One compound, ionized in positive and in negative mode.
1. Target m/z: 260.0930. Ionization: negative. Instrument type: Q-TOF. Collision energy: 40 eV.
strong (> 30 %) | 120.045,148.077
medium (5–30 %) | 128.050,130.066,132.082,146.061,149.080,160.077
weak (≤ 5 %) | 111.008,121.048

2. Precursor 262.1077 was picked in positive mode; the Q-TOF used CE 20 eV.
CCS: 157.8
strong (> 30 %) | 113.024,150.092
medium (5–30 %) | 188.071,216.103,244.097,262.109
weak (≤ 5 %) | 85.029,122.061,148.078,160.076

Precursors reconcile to 261.1003 from 260.0930 as [M-H]-, 261.1004 from 262.1077 as [M+H]+.
Question: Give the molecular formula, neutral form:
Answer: C14H15NO4
Question: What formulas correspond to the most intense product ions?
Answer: from the [M+H]+ precursor, 244.097 C14H14NO3+, 216.103 C13H14NO2+, 188.071 C11H10NO2+, 150.092 C9H12NO+, 113.024 C5H5O3+
Question: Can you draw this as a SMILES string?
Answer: O=C(O)C1CC1C(=O)N1CCCc2cccc(O)c21
